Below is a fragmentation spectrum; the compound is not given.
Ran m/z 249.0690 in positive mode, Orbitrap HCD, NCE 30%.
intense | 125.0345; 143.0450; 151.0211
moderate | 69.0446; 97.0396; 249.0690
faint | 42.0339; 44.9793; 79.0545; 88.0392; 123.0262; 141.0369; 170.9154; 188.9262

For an [M+H]+ ion, the uncharged species has mass 249.0690 - 1.0073 = 248.0617 Da.
How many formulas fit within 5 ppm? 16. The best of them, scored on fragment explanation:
C12H12N2O2S -0.9 ppm, 69%
C7H13ClN6S +2.5 ppm, 42%
C9H10F2N2O4 +3.5 ppm, 63%
m/z 151.0211 cannot arise from C9H10F2N2O4, but from C12H12N2O2S it is readily C8H7OS+.
Final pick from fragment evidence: C12H12N2O2S, at -0.9 ppm, RDBE 8.
With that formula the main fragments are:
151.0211 C8H7OS+, loss of C4H6N2O
125.0345 C5H5N2O2+, loss of C7H8S
97.0396 C4H5N2O+, loss of C8H8OS
69.0446 C3H5N2+, loss of C9H8O2S
Output: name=Enoximone; formula=C12H12N2O2S; smiles=CSc1ccc(C(=O)c2[nH]c(=O)[nH]c2C)cc1
